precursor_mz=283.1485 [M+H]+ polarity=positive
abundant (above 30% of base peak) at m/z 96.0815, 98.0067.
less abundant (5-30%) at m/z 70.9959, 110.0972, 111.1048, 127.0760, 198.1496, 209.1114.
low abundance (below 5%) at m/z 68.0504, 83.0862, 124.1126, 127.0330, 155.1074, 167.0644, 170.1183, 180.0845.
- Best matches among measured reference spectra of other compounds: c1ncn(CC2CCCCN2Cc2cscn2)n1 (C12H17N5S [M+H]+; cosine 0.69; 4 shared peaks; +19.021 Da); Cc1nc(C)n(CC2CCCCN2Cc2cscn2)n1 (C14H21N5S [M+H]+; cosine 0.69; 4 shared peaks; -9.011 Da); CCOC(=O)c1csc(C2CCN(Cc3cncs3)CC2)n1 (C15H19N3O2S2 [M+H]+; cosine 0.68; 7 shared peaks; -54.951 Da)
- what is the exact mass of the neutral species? 282.1402
- Suggest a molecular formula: C14H22N2O2S
- Which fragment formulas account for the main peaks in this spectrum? 209.1114 C11H17N2S+; 127.0760 C7H11O2+; 111.1048 C7H13N+; 98.0067 C4H4NS+; 96.0815 C6H10N+
- Can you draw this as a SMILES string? CCOC(=O)C1(C(C)C)CCN(Cc2cscn2)C1
- Instrument: Bruker timsTOF Pro 2
- Collision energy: 40 eV
